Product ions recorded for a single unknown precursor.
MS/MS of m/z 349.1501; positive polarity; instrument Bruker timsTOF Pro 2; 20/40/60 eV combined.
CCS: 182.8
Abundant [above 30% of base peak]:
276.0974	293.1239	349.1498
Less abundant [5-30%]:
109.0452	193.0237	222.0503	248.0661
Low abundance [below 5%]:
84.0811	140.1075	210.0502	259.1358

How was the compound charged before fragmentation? [M+H]+
Which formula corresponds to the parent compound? C17H21FN4OS
Report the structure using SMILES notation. CCC(=O)NC1CCCN(c2nnc(Cc3ccc(F)cc3)s2)C1
